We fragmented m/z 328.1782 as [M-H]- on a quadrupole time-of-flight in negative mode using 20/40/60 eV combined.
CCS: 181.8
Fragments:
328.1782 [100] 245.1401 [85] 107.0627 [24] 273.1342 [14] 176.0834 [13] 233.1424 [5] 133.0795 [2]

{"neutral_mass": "329.1852", "candidate_formulas": "C17H23N5O2 (+0.9 ppm), C16H28ClN3O2 (-4.6 ppm), C11H28ClN5O4 (+7.6 ppm), C12H29FN3O4P (-7.6 ppm); 26 CHNOPSFCl formulas within 10 ppm", "formula": "C17H23N5O2", "rdbe": "9", "groups": "amide, tertiary amine, pyrazole, alkyne", "smiles": "C#CCNC(=O)CN1CCCN(C(=O)c2n[nH]c3c2CCC3)CC1"}
